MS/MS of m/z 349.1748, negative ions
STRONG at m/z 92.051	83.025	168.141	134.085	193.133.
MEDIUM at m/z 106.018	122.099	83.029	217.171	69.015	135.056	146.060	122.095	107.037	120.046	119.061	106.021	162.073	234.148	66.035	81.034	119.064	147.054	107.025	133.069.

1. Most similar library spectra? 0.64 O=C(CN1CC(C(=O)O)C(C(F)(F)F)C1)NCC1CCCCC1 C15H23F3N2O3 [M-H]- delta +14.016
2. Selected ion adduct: [M-H]-
3. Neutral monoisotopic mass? 350.1817
4. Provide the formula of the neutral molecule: C16H25F3N2O3
5. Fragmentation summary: 217.171 C14H21N2-; 193.133 C11H17N2O-; 135.056 C7H7N2O-; 134.085 C8H10N2-; 122.095 C8H12N-; 107.037 C6H5NO-; 92.051 C6H6N-; 83.025 C3H3N2O-
6. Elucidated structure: O=C(CN1CC(C(=O)O)C(C(F)(F)F)C1)NCCC1CCCCC1
7. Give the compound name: (3S,4S)-1-{[(2-cyclohexylethyl)carbamoyl]methyl}-4-(trifluoromethyl)pyrrolidine-3-carboxylic acid
8. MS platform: Bruker timsTOF Pro 2
9. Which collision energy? 60 eV
10. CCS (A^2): 177.9
